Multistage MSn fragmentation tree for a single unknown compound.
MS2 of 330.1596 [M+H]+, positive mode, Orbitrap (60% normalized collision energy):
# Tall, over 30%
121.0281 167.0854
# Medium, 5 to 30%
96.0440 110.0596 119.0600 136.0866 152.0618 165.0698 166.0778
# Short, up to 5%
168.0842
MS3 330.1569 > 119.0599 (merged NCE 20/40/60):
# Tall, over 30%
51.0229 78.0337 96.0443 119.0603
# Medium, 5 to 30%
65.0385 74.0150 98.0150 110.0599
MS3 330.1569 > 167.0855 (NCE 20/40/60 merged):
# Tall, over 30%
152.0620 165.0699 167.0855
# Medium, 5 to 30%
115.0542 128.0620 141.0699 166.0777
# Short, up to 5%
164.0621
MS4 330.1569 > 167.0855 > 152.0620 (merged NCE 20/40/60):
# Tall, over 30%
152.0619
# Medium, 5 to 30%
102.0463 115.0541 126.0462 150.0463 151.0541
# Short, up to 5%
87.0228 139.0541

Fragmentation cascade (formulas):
C21H20N3O+ -(C14H13NO)-> C7H7N2+
C21H20N3O+ -(C8H9N3O)-> C13H11+ -(CH3)-> C12H8+
Q: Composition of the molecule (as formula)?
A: C21H19N3O
Q: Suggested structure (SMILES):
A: c1ccccc1C(C(=O)NN=C(C)c1ccccn1)c1ccccc1
Q: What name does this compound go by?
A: 2,2-diphenyl-N'-[1-(2-pyridinyl)ethylidene]acetohydrazide
